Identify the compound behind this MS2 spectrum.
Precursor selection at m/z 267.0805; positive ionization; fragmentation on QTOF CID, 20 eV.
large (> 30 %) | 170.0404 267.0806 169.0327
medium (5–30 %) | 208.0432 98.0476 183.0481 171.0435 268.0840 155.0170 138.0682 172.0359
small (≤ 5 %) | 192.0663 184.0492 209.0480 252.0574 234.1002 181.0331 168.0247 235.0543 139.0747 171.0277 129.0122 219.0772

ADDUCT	[M+H]+
FORMULA	C12H14N2O3S
GROUPS	methoxy, thioether, benzene ring
SMILES	COc1ccc(SCc2nnc(C)o2)cc1OC
